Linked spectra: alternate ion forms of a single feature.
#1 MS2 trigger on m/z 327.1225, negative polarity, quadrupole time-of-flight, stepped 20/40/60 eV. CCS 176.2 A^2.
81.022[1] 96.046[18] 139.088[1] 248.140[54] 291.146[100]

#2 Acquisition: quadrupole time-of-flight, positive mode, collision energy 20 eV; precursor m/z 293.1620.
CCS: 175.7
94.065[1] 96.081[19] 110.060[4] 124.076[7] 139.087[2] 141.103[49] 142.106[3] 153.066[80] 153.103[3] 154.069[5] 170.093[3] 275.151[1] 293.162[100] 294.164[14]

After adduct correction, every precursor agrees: 292.1531 from 327.1225 as [M+Cl]-; 292.1547 from 293.1620 as [M+H]+.
Top-ranked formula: C14H20N4O3. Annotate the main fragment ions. from the [M+Cl]- precursor, 291.146 C14H19N4O3-; 248.140 C13H18N3O2-; 96.046 C5H6NO-. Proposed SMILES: CCn1cc(CNC(=O)C23CCC2CNC3)c(=O)[nH]c1=O.
